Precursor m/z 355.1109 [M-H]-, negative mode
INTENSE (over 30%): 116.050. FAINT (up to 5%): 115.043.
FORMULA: C19H20N2O3S
RDBE: 11
SMILES: COc1cccc(C2CCCN2S(=O)(=O)Cc2ccc(C#N)cc2)c1
INSTRUMENT: Bruker timsTOF Pro 2
COLLISION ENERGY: 60 eV
CCS: 190.6
